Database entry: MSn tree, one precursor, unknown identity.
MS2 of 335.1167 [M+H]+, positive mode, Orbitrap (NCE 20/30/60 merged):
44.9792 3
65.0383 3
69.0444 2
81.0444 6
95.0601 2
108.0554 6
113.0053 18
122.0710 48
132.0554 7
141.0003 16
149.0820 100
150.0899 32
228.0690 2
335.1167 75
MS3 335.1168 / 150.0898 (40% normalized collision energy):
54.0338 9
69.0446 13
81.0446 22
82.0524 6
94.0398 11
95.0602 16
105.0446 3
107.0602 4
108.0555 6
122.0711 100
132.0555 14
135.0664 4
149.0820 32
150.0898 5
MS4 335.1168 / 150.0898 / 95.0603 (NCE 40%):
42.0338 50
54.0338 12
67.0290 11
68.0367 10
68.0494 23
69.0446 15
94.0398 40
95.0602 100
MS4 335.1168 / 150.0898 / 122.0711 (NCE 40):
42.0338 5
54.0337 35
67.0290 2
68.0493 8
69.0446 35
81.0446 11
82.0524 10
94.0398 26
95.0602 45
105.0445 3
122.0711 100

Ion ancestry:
C15H19N4O3S+, minus C8H9O3S gives C7H10N4+, minus CH2N gives C6H8N3+
- what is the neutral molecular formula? C15H18N4O3S
- Structural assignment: CCOc1ccccc1S(=O)(=O)NCCn1ccn2nccc12
